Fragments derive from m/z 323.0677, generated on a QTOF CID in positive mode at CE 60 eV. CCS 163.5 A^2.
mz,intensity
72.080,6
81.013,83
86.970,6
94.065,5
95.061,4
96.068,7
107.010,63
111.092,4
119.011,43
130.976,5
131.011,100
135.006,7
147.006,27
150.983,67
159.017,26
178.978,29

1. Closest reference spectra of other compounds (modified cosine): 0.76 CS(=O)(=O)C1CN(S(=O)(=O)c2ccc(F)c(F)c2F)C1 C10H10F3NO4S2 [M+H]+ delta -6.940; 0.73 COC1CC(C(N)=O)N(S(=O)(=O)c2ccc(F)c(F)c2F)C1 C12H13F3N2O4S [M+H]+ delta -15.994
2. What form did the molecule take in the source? [M+H]+
3. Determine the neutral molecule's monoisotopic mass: 322.0599
4. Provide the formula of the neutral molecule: C12H13F3N2O3S
5. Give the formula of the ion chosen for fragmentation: C12H14F3N2O3S+
6. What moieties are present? lactam, sulfonamide, benzene ring, aryl fluoride
7. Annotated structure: CC1(C)CNC(=O)C1NS(=O)(=O)c1ccc(F)c(F)c1F
8. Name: N-(4,4-dimethyl-2-oxopyrrolidin-3-yl)-2,3,4-trifluorobenzene-1-sulfonamide
